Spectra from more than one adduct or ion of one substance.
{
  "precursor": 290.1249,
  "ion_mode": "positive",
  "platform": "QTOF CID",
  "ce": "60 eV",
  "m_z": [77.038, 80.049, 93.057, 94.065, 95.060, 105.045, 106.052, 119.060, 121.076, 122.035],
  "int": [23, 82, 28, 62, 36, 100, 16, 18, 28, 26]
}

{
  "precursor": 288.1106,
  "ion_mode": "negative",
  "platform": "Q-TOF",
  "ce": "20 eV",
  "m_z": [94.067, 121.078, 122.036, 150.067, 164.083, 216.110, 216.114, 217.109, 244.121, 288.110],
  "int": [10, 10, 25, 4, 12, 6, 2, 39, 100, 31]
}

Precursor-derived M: 289.1176 from 290.1249 as [M+H]+; 289.1179 from 288.1106 as [M-H]-.
Proposed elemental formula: C13H15N5O3
Write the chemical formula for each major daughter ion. from the [M-H]- precursor, 244.121 C12H14N5O-, 164.083 C8H10N3O-, 150.067 C7H8N3O-, 122.036 C5H4N3O-, 121.078 C7H9N2-
Compound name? 2-[4-(4-cyclopropyl-1-methyl-1H-pyrazole-5-amido)-1H-pyrazol-1-yl]acetic acid
What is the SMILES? Cn1ncc(C2CC2)c1C(=O)Nc1cnn(CC(=O)O)c1
